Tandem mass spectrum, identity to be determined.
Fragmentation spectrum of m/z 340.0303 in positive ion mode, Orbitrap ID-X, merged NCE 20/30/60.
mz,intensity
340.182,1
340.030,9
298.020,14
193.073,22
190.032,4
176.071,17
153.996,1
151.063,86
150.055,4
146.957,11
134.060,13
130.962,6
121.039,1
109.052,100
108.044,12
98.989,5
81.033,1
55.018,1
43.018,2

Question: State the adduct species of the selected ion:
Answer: [M+H]+
Question: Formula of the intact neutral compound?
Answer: C14H13NO5S2
Question: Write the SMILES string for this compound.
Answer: CC(=O)Oc1ccc(N(C(C)=O)S(=O)(=O)c2cccs2)cc1
Question: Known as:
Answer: 4-[acetyl(2-thienylsulfonyl)amino]phenyl acetate
